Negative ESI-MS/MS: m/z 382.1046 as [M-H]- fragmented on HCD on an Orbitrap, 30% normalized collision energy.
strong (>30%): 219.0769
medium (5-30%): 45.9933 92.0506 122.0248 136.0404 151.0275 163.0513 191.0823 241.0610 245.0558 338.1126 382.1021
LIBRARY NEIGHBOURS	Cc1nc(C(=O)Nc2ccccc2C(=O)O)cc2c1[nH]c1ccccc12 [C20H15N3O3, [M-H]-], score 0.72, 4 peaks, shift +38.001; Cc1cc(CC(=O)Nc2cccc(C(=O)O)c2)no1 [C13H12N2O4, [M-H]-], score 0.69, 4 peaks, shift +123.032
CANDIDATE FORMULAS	C19H17N3O6 (+0.4 ppm), C10H19F2N9OS2 (-0.9 ppm), C12H23ClN5O5P (-1.7 ppm), C11H20F2N7O2PS (+3.6 ppm); 66 CHNOPSFCl formulas within 5 ppm
FORMULA	C19H17N3O6
FRAGMENTS	245.0558 C12H9N2O4-; 219.0769 C11H11N2O3-; 191.0823 C10H11N2O2-; 136.0404 C7H6NO2-; 45.9933 NO2-
CLASS	Benzenoids > Benzene and substituted derivatives > Benzoic acids and derivatives
SMILES	O=C(O)c1ccccc1NC(=O)C1CCCN1C(=O)c1ccc([N+](=O)[O-])cc1
NAME	2-[[1-(4-nitrobenzoyl)pyrrolidine-2-carbonyl]amino]benzoic acid
